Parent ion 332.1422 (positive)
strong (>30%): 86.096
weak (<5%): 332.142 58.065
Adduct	[M+H]+
Candidate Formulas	C17H21N3O2S (-1.6 ppm), C11H24Cl2FN5O (+2.2 ppm), C12H21F4N3OS (+2.3 ppm); 26 CHNOPSFCl formulas within 5 ppm
Formula	C17H21N3O2S
Fragments	86.096 C5H12N+
Groups	amide, tertiary amine, furan, thiophene
Smiles	N1(C(=O)CN(CC)CC)N=C(c2cccs2)CC1c1ccco1
Instrument	Orbitrap ID-X
Collision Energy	NCE 30%
